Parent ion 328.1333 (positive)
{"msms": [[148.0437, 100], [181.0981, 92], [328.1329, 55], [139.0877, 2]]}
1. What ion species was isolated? [M+H]+
2. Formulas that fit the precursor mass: C14H18F5NO2 (+0.8 ppm), C14H21N3O4S (+2.3 ppm), C12H26NO5PS (-2.8 ppm), C18H13N7 (+8.5 ppm); 49 CHNOPSFCl formulas within 10 ppm
3. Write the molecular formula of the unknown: C14H21N3O4S
4. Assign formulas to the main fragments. 181.0981 C9H13N2O2+, 148.0437 C5H10NO2S+
5. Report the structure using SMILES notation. C1(CC(=O)N(C)c2ccc(OC)nc2)CS(=O)(=O)CCN1C
6. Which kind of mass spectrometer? Bruker timsTOF Pro 2
7. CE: 20 eV
8. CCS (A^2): 179.8
